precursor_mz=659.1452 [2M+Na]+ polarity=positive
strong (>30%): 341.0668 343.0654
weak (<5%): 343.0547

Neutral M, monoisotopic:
318.0771
Deduce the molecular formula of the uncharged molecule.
C16H15ClN2O3
Precursor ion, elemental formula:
C32H30Cl2N4NaO6+
Which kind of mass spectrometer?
Bruker timsTOF Pro 2
Collision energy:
20/40/60 eV combined
Collision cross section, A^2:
245.2
